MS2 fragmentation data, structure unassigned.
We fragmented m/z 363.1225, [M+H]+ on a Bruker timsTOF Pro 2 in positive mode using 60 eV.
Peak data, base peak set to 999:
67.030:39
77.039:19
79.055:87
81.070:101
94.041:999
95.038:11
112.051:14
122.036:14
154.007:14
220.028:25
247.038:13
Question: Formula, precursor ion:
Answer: C17H20ClN4O3+
Question: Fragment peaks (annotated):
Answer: 94.041 C4H4N3+, 81.070 C6H9+, 79.055 C6H7+
Question: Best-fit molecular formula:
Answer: C17H19ClN4O3
Question: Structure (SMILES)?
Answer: Nc1nccnc1C(=O)Nc1cc(Cl)ccc1OCC1CCCCO1
